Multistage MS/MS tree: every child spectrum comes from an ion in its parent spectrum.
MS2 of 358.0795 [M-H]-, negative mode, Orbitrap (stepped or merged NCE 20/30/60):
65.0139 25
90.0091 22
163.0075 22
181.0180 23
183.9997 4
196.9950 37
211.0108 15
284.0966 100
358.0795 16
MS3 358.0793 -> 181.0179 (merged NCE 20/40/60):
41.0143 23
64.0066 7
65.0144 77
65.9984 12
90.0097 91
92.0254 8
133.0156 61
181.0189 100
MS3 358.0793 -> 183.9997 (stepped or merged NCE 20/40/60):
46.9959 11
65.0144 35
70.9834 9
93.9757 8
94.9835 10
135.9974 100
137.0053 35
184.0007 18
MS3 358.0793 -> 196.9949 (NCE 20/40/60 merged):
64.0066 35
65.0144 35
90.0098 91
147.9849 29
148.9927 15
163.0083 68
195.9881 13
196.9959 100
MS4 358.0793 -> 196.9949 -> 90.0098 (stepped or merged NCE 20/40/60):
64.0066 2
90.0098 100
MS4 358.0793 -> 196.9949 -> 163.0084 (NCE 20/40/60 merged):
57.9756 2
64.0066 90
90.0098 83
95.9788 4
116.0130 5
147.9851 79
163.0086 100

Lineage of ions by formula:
C16H16N5OS2- -(C10H10N2O)-> C6H6N3S2-
C16H16N5OS2- -(C10H11NO)-> C6H5N4S2- -(H2S)-> C6H3N4S-
formula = C16H17N5OS2
smiles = CSc1nc(N)nc(SCC(=O)Nc2c(C)cccc2C)c1C#N
name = 2-{[2-amino-5-cyano-6-(methylsulfanyl)-4-pyrimidinyl]sulfanyl}-N-(2,6-dimethylphenyl)acetamide
